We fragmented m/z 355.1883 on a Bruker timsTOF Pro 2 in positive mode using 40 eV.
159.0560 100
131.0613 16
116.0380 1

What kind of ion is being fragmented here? [M+H]+
Formulas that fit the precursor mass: C18H22N6O2 (+1.7 ppm), C10H26N8O4S (+3.5 ppm), C17H26N2O6 (+5.5 ppm), C26H23F (+7.5 ppm), C11H27N6O5P (+8.4 ppm); 52 CHNOPSFCl formulas within 10 ppm
Formula: C18H22N6O2
Functional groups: amide; benzene ring; piperidine; imidazole
Give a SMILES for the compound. CCn1c(C2CCN(C(=O)c3ccc4c(c3)ncn4C)CC2)n[nH]c1=O
